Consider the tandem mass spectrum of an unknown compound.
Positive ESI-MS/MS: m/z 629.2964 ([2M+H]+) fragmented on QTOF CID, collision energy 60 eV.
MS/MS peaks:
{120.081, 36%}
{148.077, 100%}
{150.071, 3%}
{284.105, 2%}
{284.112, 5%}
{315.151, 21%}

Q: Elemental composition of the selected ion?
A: C36H39F2N4O4+
Q: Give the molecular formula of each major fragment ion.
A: 315.151 C18H20FN2O2+
Q: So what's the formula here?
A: C18H19FN2O2
Q: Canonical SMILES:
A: CNC(=O)c1ccc(CN(C)C(=O)Cc2ccccc2F)cc1
